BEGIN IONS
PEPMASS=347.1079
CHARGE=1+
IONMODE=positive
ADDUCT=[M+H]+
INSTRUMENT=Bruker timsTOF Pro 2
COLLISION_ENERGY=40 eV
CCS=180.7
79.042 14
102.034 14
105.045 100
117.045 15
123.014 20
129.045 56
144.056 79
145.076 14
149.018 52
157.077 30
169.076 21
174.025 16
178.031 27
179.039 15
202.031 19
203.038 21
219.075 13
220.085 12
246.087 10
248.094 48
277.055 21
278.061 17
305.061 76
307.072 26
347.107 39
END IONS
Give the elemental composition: C18H14N6S. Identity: 2-{[4-cyclopropyl-5-(pyridin-4-yl)-4H-1,2,4-triazol-3-yl]sulfanyl}quinoxaline. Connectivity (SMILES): c1cc(-c2nnc(Sc3cnc4ccccc4n3)n2C2CC2)ccn1.
